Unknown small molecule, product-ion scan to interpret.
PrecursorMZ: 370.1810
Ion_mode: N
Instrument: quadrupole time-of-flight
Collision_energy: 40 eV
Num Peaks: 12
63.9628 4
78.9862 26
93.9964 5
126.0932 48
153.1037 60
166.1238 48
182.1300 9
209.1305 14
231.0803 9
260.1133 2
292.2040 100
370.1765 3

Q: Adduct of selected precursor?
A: [M-H]-
Q: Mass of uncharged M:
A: 371.1879
Q: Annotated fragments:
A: 292.2040 C16H26N3O2-; 166.1238 C10H16NO-; 153.1037 C8H13N2O-
Q: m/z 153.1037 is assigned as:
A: C8H13N2O-
Q: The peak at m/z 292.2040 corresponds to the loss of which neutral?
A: CH2O2S
Q: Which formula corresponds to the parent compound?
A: C17H29N3O4S
Q: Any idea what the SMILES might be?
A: CS(=O)(=O)N1CCC(CNC(=O)C2CN(C(=O)C3CCCCC3)C2)C1
